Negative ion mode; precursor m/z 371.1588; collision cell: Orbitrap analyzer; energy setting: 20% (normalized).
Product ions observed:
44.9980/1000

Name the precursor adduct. [M+HCOO]-
What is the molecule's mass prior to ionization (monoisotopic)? 326.1606
Neutral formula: C17H21F3N2O
What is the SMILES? CCc1cccc(CC(=O)NCC23CNCC2(C(F)(F)F)C3)c1
What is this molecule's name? rac-2-(3-ethylphenyl)-N-{[(1R,5S)-5-(trifluoromethyl)-3-azabicyclo[3.1.0]hexan-1-yl]methyl}acetamide
